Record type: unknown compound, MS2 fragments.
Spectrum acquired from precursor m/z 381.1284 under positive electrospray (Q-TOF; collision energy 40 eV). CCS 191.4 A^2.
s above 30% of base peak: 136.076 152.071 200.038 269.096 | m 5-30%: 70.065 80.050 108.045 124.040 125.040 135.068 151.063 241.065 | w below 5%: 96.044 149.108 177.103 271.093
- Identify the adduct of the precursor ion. [M+H]+
- Which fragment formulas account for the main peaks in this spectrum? 269.096 C12H17N2O3S+; 136.076 C8H10NO+; 135.068 C8H9NO+
- Interpret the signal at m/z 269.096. C12H17N2O3S+
- Lost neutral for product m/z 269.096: C6H5FO
- Are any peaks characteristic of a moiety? 70.065 = pyrrolinium (proline/pyrrolidine immonium)
- what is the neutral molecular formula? C18H21FN2O4S
- Annotated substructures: sulfonamide; benzene ring; pyridine; pyrrolidine; aryl fluoride
- What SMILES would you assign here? O=c1ccc(S(=O)(=O)N2CCCC2)cn1CCCOc1ccc(F)cc1
- Can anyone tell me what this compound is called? 1-[3-(4-fluorophenoxy)propyl]-5-(pyrrolidine-1-sulfonyl)-1,2-dihydropyridin-2-one
